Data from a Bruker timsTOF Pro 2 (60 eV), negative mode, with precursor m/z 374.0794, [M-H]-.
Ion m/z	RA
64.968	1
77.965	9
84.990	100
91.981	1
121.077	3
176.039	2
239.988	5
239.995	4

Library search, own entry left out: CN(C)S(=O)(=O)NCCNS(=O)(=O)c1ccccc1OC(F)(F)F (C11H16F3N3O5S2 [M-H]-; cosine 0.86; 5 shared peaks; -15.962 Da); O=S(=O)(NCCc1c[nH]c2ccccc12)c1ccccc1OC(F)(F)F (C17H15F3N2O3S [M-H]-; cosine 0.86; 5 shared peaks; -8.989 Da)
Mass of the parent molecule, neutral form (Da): 375.0864
Neutral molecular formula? C15H16F3N3O3S
Precursor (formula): C15H15F3N3O3S-
Which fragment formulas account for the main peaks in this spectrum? 239.995 C7H5F3NO3S-, 121.077 C7H9N2-, 84.990 CF3O-, 77.965 NO2S-
Structure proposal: O=S(=O)(NCC1CCn2ccnc2C1)c1ccccc1OC(F)(F)F
